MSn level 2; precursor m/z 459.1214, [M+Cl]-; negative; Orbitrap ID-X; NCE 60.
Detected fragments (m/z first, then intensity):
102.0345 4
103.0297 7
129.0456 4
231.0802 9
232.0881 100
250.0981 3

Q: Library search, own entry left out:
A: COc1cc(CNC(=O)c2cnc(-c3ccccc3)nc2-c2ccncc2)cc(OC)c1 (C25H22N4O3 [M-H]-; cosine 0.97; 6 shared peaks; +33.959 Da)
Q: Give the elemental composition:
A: C25H20N4O3
Q: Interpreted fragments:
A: 232.0881 C15H10N3-, 102.0345 C7H4N-
Q: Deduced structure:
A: CCOC(=O)c1cccc(NC(=O)c2cnc(-c3ccccc3)nc2-c2ccncc2)c1
Q: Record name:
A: ETHYL 3-[2-PHENYL-4-(PYRIDIN-4-YL)PYRIMIDINE-5-AMIDO]BENZOATE
